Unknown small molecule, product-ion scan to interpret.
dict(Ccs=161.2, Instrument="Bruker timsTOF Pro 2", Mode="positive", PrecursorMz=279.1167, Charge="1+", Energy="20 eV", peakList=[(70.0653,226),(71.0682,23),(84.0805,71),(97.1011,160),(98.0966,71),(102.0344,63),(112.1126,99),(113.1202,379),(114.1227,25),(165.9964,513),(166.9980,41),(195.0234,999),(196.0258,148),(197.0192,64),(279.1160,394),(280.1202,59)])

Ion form [M+H]+; neutral M computed as 279.1167 - 1.0073 = 278.1094.
28 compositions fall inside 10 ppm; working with C14H18N2O2S (+1.9 ppm; RDBE 7).
Breaking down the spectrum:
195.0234 C8H7N2O2S+, loss of C6H12
165.9964 C7H4NO2S+, loss of C7H15N
113.1202 C7H15N+, loss of C7H4NO2S
97.1011 C7H13+, loss of C7H6N2O2S
70.0653 C4H8N+, loss of C10H11NO2S
Substructures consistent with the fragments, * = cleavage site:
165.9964 *S(=O)(=O)c1cccc(C#N)c1
113.1202 *N1CCCCCCC1
97.1011 *CCCCCCC*
We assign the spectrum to 3-(azocane-1-sulfonyl)benzonitrile, formula C14H18N2O2S, SMILES N#Cc1cccc(S(=O)(=O)N2CCCCCCC2)c1.
